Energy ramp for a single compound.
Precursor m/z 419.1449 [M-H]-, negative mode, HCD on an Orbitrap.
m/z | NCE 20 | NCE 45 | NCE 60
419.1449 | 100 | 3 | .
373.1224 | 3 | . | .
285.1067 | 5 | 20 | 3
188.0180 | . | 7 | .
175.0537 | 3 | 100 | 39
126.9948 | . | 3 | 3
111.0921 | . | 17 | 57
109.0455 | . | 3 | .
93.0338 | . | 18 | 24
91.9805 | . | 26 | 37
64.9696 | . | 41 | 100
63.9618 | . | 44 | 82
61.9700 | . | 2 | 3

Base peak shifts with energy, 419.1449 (C21H24FN2O4S-) first, then 64.9696 (HO2S-) at the top of the ramp.
Q: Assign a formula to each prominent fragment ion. 91.9805 CH2NO2S-, 64.9696 HO2S-, 63.9618 O2S-. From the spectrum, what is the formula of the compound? C21H25FN2O4S. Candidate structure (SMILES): O=C(COc1ccccc1)N1CCC(CNS(=O)(=O)Cc2cccc(F)c2)CC1.
